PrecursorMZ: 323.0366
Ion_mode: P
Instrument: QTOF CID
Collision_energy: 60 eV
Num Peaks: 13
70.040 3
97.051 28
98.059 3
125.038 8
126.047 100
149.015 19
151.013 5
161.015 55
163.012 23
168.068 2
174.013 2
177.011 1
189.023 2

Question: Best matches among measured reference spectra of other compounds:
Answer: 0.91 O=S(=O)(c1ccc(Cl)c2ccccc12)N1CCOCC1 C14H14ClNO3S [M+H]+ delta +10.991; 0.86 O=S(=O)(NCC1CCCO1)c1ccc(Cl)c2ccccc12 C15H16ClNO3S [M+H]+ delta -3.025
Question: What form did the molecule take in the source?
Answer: [M+H]+
Question: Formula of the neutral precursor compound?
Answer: C13H11ClN4O2S
Question: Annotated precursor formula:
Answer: C13H12ClN4O2S+
Question: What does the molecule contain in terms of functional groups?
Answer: sulfonamide; benzene ring; aryl chloride
Question: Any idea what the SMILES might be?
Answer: O=S(=O)(Nc1ncnn1C)c1ccc(Cl)c2ccccc12
